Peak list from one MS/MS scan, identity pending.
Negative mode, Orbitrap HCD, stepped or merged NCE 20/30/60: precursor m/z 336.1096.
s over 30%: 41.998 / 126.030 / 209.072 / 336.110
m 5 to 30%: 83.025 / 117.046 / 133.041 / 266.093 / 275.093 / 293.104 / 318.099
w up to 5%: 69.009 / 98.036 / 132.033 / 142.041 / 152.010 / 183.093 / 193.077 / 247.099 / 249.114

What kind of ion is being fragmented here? [M-H]-. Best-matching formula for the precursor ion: C17H14N5O3-. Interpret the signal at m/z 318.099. C17H12N5O2-. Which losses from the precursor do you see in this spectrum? H2O (water) to 318.099. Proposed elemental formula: C17H15N5O3. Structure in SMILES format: c1cccc(NC(=O)c2[nH]c(=O)[nH]c(=O)c2N)c1Nc1ccccc1.
